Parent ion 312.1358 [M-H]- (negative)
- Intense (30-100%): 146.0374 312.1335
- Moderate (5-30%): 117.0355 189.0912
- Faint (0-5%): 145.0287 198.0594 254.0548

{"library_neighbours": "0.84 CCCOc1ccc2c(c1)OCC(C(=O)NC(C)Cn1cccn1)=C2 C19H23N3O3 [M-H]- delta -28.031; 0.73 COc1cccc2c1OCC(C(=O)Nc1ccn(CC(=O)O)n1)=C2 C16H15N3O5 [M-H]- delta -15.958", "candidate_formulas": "C8H21FN7O3P (+1.0 ppm), C17H19N3O3 (+1.4 ppm), C14H23ClF3NO (+3.4 ppm), C12H28ClN3S2 (+5.6 ppm), C13H15N9O (+10.0 ppm); 35 CHNOPSFCl formulas within 10 ppm", "formula": "C17H19N3O3", "rdbe": "10", "smiles": "CCCOc1ccc2c(c1)OCC(C(=O)Nc1cnn(C)c1)=C2", "instrument": "Bruker timsTOF Pro 2", "collision_energy": "stepped 20/40/60 eV", "ccs": "196.5"}
